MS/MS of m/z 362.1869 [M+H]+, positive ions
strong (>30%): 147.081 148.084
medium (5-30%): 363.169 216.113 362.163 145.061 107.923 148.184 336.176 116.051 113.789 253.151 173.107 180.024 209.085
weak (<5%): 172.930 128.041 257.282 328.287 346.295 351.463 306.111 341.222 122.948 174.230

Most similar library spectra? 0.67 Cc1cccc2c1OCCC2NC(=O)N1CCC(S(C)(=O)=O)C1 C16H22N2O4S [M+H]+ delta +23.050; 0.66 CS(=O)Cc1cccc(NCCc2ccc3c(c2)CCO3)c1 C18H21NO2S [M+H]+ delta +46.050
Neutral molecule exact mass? 361.1790
What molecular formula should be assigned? C22H23N3O2
Annotated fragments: 336.176 C20H22N3O2+; 216.113 C12H14N3O+; 147.081 C10H11O+
Candidate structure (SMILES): C=CCN(Cc1cccc(C#N)c1)C(=O)NC1CC(C)Oc2ccccc21
Instrument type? Bruker timsTOF Pro 2
CE: 20 eV
CCS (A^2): 269.4
